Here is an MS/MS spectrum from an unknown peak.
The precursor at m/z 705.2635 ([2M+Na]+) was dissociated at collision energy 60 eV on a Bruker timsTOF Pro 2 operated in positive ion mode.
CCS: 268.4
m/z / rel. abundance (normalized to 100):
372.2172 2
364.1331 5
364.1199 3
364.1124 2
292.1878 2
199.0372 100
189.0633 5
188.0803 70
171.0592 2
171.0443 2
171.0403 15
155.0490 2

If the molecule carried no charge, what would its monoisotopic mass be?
341.1376
Note: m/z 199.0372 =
C10H8NaO3+
Predicted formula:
C18H19N3O4
Give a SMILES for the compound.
O=C(NC(C(=O)O)c1ccc2c(c1)CCO2)c1n[nH]c2c1CCCC2
